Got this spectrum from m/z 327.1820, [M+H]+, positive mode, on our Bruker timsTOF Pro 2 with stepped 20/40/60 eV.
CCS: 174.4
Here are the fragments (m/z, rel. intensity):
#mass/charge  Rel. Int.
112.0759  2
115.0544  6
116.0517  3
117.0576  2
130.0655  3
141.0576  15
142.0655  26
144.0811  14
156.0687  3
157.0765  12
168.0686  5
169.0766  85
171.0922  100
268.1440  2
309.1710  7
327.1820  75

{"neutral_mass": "326.1743", "precursor_ion": "C18H23N4O2+", "fragments": "171.0922 C11H11N2+; 169.0766 C11H9N2+; 142.0655 C10H8N+", "formula": "C18H22N4O2", "rdbe": "10", "groups": "amide, alcohol, tertiary amine, pyridine, piperidine", "name": "2-[1-({[2,2'-bipyridin]-5-yl}methyl)-3-hydroxypiperidin-3-yl]acetamide", "smiles": "NC(=O)CC1(O)CCCN(Cc2ccc(-c3ccccn3)nc2)C1"}
